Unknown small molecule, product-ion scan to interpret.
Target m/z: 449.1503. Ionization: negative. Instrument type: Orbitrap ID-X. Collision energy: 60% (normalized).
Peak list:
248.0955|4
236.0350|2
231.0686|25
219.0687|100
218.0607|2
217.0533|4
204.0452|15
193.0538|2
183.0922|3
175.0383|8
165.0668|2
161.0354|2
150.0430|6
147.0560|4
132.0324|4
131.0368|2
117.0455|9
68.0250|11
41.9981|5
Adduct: [M-H]-. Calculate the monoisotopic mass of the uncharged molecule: 450.1571. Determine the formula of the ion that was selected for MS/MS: C23H22ClN6O2-. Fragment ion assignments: 248.0955 C13H15ClN3-; 231.0686 C13H12ClN2-; 219.0687 C12H12ClN2-; 217.0533 C12H10ClN2-; 183.0922 C12H11N2-; 117.0455 C7H5N2-; 68.0250 C2H2N3-; 41.9981 CNO-. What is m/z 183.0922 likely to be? C12H11N2-. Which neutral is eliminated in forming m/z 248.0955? C10H7N3O2. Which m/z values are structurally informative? 41.9981 = cyanate. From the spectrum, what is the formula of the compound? C23H23ClN6O2. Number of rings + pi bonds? 15. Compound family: Organoheterocyclic compounds > Azoles > Triazoles. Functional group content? amide, methoxy, benzene ring, pyrrolidine, imidazole, aryl chloride. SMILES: COc1ccc(-n2nccn2)c(C(=O)N2CCCC2(C)c2nc3c(C)c(Cl)ccc3[nH]2)c1. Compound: Nemorexant.
